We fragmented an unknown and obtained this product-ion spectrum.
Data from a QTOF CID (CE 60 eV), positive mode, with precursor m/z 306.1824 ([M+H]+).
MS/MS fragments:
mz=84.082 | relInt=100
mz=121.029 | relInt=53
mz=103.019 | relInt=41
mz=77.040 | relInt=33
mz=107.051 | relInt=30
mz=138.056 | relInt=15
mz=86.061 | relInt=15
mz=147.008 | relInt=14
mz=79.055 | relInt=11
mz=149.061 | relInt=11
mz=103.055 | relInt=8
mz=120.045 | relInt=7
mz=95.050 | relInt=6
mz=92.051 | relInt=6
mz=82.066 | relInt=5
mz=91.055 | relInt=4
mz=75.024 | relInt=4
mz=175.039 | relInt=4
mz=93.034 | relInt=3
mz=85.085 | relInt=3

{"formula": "C16H23N3O3", "smiles": "CN(C(=O)CCOc1ccc(C(N)=O)cc1)C1CCNCC1"}
